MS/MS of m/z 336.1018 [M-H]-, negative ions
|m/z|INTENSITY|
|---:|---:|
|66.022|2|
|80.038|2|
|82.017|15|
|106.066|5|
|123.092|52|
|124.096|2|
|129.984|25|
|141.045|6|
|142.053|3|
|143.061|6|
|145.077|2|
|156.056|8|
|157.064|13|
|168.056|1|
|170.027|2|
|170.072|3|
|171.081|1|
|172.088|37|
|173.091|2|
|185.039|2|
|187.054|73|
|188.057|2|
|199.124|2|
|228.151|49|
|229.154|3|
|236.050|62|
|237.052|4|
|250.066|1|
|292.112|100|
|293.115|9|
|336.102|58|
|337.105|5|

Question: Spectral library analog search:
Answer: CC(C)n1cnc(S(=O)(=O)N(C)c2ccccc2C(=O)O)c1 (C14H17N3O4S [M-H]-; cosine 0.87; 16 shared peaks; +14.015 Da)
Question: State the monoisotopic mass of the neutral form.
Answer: 337.1096
Question: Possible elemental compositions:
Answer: C15H19N3O4S (-1.6 ppm), C10H14F3N7O3 (-5.8 ppm), C14H22Cl2FN3O (-9.8 ppm); 67 CHNOPSFCl formulas within 10 ppm
Question: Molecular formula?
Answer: C15H19N3O4S
Question: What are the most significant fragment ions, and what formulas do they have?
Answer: 292.112 C14H18N3O2S-, 236.050 C10H10N3O2S-, 187.054 C7H11N2O2S-
Question: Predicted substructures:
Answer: carboxylic acid, aniline nitrogen, sulfonamide, benzene ring, imidazole
Question: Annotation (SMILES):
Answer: CC(C)Cn1cnc(S(=O)(=O)N(C)c2ccccc2C(=O)O)c1
Question: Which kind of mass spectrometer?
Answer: Bruker timsTOF Pro 2
Question: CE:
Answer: 20/40/60 eV combined
Question: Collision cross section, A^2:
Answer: 244.2
